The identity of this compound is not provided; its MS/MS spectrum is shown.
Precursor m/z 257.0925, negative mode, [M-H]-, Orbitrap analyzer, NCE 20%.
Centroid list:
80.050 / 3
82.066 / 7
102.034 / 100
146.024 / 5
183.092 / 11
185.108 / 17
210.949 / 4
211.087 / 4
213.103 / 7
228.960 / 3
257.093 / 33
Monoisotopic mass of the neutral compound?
258.1004
Annotate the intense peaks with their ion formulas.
185.108 C12H13N2-; 183.092 C12H11N2-; 102.034 C7H4N-
Which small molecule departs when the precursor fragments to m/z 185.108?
C2O3
Best-fit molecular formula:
C14H14N2O3
Give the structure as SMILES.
N#Cc1ccc(C(=O)N2CCCCC2C(=O)O)cc1
